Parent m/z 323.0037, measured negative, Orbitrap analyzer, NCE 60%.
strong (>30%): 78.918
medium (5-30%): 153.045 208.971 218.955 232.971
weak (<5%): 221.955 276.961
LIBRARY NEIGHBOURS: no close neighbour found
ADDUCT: [M-H]-
FORMULA: C13H13BrN2O3
FRAGMENTS: 218.955 C9H4BrN2-; 208.971 C8H6BrN2-; 78.918 Br-
DIAGNOSTIC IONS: 78.918 = bromide
SMILES: CCOC(=O)c1[nH]c2ccc(Br)cc2c1NC(C)=O
